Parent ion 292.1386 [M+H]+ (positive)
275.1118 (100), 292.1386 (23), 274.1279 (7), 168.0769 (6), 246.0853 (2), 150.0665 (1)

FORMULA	C11H16F3N5O
FRAGMENTS	275.1118 C11H14F3N4O+; 274.1279 C11H15F3N5+
NEUTRAL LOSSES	H3N (ammonia) to 275.1118, H2O (water) to 274.1279
SMILES	NCCC(NC(=O)c1n[nH]c2c1CNCC2)C(F)(F)F
INSTRUMENT	Orbitrap ID-X
COLLISION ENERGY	20% (normalized)
